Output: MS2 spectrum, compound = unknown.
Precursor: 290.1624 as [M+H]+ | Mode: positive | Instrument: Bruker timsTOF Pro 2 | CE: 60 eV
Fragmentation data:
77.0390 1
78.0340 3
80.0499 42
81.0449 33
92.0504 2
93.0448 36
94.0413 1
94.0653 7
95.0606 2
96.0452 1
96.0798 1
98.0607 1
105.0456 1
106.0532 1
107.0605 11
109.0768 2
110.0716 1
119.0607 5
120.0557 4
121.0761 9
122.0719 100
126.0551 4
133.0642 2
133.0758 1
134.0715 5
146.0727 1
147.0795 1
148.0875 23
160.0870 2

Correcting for [M+H]+, the parent compound comes out at 290.1624 - 1.0073 = 289.1551 Da.
For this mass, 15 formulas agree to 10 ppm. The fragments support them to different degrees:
C14H19N5O2 +4.3 ppm, 100%
C9H17F2N9 -8.2 ppm, 97%
C19H19N3 -9.6 ppm, 98%
m/z 126.0551 is explained by C14H19N5O2 as C6H8NO2+; no subformula of C19H19N3 matches it.
Assigned: C14H19N5O2; ppm error +4.3; rings + double bonds 8.
Going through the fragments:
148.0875 C8H10N3+, loss of C6H10N2O2
122.0719 C6H8N3+, loss of C8H12N2O2
121.0761 C7H9N2+, loss of C7H11N3O2
119.0607 C7H7N2+, loss of C7H13N3O2
107.0605 C6H7N2+, loss of C8H13N3O2
94.0653 C6H8N+, loss of C8H12N4O2
93.0448 C5H5N2+, loss of C9H15N3O2
81.0449 C4H5N2+, loss of C10H15N3O2
80.0499 C5H6N+, loss of C9H14N4O2
Interpreted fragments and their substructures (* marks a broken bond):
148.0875 *C1CN(c2ccnc(C)n2)C1
93.0448 *c1ccnc(C)n1
81.0449 *c1ccnc(*)n1
The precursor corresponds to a C14H19N5O2 species with structure CNC(=O)C1CC(=O)N(C2CN(c3ccnc(C)n3)C2)C1.
